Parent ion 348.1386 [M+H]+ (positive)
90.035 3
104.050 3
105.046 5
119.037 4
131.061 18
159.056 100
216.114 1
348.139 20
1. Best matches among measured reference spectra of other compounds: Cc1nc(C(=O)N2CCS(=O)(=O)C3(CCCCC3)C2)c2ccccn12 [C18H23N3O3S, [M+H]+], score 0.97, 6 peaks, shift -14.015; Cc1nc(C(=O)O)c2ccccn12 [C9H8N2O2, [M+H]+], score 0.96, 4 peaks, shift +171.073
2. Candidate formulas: C17H21N3O3S (+2.8 ppm), C13H21N3O8 (-4.4 ppm), C19H19F2NO3 (-5.7 ppm); 72 CHNOPSFCl formulas within 10 ppm
3. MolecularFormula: C17H21N3O3S
4. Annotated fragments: 159.056 C9H7N2O+; 131.061 C8H7N2+
5. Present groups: amide; sulfone; pyridine; imidazole
6. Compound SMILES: Cc1nc(C(=O)N2CCCS(=O)(=O)CC2C2CC2)c2ccccn12
7. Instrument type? Bruker timsTOF Pro 2
8. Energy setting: 20/40/60 eV combined
